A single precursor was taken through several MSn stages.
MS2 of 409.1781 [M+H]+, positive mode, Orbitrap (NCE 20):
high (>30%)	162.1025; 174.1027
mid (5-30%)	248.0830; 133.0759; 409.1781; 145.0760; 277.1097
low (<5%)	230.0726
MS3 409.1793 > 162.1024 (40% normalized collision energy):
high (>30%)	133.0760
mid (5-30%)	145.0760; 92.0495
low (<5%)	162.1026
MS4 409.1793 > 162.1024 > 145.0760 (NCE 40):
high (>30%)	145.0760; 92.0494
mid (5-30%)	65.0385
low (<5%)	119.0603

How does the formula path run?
C21H22FN6O2+ -(C12H10FN3O2)-> C9H12N3+ -(H3N)-> C9H9N2+
{"formula": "C21H21FN6O2", "smiles": "O=C(NCc1ncccc1F)c1coc(CCNCCc2nc3ccccc3[nH]2)n1"}
